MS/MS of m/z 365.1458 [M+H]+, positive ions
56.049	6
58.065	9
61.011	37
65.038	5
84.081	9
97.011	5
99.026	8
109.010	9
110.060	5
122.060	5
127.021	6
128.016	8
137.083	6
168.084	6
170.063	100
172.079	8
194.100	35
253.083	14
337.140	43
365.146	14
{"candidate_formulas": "C17H24N4OS2 (-1.7 ppm), C10H26Cl2N6O4 (-2.0 ppm), C18H25N2O2PS (+3.0 ppm); 50 CHNOPSFCl formulas within 5 ppm", "formula": "C17H24N4OS2", "fragments": "194.100 C11H16NS+; 168.084 C9H14NS+; 137.083 C8H11NO+; 109.010 C6H5S+; 99.026 C5H7S+; 84.081 C5H10N+; 58.065 C3H8N+; 56.049 C3H6N+", "diagnostic_ions": "84.081 = tetrahydropyridinium (piperidine type)", "smiles": "CCCc1nnsc1C(=O)NCCN1CCC(c2cccs2)CC1", "instrument": "Orbitrap ID-X, MSn scans merged into one pseudo-MS2", "collision_energy": "stepped or merged NCE 15/20/40/60"}
